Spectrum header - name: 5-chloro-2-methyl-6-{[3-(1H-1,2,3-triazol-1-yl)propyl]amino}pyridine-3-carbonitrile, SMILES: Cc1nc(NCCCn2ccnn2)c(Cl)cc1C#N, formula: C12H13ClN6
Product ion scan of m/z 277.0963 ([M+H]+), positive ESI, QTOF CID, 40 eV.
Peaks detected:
High, 30-100% | 180.033 [C8H7ClN3+]
Mid, 5-30% | 123.996 [C6H3ClN+] / 151.007 [C7H4ClN2+]
Low, 0-5% | 106.054 / 117.046 [C7H5N2+] / 144.057 / 153.022 [C7H6ClN2+] / 208.065 [C10H11ClN3+]
Collision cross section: 160.2
